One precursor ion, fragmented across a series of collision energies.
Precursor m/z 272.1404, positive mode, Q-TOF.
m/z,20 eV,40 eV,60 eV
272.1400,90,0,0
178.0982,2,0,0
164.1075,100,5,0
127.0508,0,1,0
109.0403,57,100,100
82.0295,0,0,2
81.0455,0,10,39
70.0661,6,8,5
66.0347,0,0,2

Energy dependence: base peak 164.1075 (C10H14NO+) at low CE -> 109.0403 (C5H5N2O+) at high CE.
Which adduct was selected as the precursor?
[M+H]+
Identify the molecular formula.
C15H17N3O2
Give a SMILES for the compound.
Cc1nc(C(=O)N2CCC(Oc3ccccc3)C2)c[nH]1
